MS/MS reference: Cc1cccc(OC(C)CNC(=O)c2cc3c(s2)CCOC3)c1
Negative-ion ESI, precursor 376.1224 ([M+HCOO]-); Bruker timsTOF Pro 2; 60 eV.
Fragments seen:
92.024=0.06,107.050=1.00 (C7H7O-),109.012=0.06 (C6H5S-)
